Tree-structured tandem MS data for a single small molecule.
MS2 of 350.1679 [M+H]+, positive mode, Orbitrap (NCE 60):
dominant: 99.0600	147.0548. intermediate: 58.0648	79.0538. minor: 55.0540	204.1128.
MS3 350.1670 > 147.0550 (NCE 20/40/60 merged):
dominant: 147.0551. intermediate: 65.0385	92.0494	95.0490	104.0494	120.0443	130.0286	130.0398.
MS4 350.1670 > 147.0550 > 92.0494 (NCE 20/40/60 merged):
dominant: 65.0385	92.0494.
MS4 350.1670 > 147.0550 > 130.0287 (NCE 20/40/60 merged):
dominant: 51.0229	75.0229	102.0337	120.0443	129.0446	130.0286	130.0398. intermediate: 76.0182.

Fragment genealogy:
C18H22F2N3O2+ -(C10H15F2NO)-> C8H7N2O+ -(C2HNO)-> C6H6N+
C18H22F2N3O2+ -(C10H15F2NO)-> C8H7N2O+ -(H3N)-> C8H4NO+
Formula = C18H21F2N3O2
Smiles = C1CC(F)(F)CCC1C(=O)N(CC)Cc1nc2ccccc2c(=O)[nH]1
